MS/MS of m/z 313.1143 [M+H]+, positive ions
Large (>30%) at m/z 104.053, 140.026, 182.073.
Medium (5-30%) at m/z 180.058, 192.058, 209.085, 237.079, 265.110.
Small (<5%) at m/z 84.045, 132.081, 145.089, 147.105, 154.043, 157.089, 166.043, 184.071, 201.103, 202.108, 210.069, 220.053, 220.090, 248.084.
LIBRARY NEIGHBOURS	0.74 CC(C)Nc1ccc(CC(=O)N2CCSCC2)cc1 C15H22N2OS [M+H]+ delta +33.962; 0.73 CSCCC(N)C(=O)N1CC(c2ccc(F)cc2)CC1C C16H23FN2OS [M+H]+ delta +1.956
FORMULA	C15H21ClN2OS
FRAGMENTS	182.073 C10H13ClN+; 140.026 C7H7ClN+; 104.053 C4H10NS+
NAME	(2S)-2-amino-1-(4-chloro-3,3-dimethyl-2,3-dihydro-1H-indol-1-yl)-4-(methylsulfanyl)butan-1-one
SMILES	CSCCC(N)C(=O)N1CC(C)(C)c2c(Cl)cccc21
INSTRUMENT	Bruker timsTOF Pro 2
COLLISION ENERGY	40 eV
CCS	177.5
